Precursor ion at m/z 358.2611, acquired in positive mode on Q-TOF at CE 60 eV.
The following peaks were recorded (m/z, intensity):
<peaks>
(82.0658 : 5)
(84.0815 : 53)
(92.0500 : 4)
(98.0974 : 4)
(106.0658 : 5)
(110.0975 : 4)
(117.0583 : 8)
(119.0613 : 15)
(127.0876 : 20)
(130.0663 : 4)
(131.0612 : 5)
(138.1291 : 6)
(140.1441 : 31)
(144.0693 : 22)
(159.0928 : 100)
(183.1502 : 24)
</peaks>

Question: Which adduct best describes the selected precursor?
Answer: [M+H]+
Question: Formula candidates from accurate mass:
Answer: C18H36N3O2P (-1.9 ppm), C20H31N5O (+2.7 ppm), C20H39NS2 (+4.0 ppm); 10 CHNOPSFCl formulas within 10 ppm
Question: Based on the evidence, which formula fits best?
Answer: C20H31N5O
Question: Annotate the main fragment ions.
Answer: 183.1502 C10H19N2O+, 159.0928 C10H11N2+, 144.0693 C9H8N2+, 140.1441 C9H18N+, 84.0815 C5H10N+
Question: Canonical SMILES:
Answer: CC(C)CN1CCC(NC(=O)NCCc2nn(C)c3ccccc23)CC1
